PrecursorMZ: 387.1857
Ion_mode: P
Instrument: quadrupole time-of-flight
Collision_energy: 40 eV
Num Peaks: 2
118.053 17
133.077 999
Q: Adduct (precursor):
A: [M+H]+
Q: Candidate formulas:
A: C14H25F3N4O5 (+1.9 ppm), C20H26N4O2S (+2.0 ppm), C19H31ClN2O2S (-2.7 ppm), C23H28FO2P (-6.9 ppm), C25H26N2S (-8.4 ppm); 92 CHNOPSFCl formulas within 10 ppm
Q: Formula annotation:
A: C20H26N4O2S
Q: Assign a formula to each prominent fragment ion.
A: 133.077 C8H9N2+
Q: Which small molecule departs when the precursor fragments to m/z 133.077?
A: C12H18N2O2S
Q: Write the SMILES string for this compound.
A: Cc1ccc(S(=O)(=O)N2CCC(NCc3cc(C#N)n(C)c3C)CC2)cc1
